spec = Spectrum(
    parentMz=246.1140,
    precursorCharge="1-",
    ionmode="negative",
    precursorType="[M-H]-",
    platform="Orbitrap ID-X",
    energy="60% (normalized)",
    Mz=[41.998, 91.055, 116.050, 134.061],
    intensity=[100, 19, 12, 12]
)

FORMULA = C14H17NO3
SMILES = N1(C(=O)c2ccc(C)cc2)CCCC(C(=O)O)C1
